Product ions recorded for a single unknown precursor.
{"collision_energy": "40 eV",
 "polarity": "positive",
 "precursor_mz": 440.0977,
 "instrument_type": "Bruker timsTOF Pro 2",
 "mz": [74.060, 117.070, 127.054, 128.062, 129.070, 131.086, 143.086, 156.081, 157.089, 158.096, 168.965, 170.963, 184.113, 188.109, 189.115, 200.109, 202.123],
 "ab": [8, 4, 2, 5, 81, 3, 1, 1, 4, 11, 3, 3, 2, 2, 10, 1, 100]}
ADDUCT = [M+H]+
FORMULA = C22H22BrN3O2
GROUPS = tertiary amine; benzene ring; morpholine; aryl bromide
SMILES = Brc1cccc(Cc2noc(CN3CCOC4(CCc5ccccc54)C3)n2)c1
